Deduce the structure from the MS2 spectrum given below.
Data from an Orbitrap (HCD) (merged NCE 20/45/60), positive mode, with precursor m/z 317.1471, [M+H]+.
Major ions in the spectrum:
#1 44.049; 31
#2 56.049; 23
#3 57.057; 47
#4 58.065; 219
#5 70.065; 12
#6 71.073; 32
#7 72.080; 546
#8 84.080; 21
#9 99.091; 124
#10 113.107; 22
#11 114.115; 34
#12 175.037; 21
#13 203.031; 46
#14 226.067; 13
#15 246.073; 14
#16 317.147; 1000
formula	C15H19F3N2O2
rdbe	6
smiles	CCN1CCN(Cc2ccc(C(=O)O)cc2C(F)(F)F)CC1
